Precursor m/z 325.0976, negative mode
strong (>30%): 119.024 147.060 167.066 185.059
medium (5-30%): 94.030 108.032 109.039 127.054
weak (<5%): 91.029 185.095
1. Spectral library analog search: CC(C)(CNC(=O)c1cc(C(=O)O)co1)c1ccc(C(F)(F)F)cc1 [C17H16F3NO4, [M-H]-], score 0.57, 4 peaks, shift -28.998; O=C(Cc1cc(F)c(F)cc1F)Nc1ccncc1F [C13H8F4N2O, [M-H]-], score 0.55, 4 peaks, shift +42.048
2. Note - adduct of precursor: [M-H]-
3. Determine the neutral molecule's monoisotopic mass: 326.1042
4. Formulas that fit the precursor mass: C16H14F4N2O (+2.0 ppm), C16H17F3N2S (-4.8 ppm), C15H20Cl2N4 (-5.0 ppm), C11H23N2O5PS (-5.1 ppm); 62 CHNOPSFCl formulas within 10 ppm
5. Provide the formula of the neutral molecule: C16H14F4N2O
6. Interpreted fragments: 185.059 C10H8F3-, 147.060 C10H8F-, 127.054 C10H7-, 91.029 C5H3N2-
7. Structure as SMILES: CC(C)(C(=O)Nc1ccncc1F)c1cccc(C(F)(F)F)c1
8. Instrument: Bruker timsTOF Pro 2
9. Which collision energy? 60 eV
10. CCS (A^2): 172.4
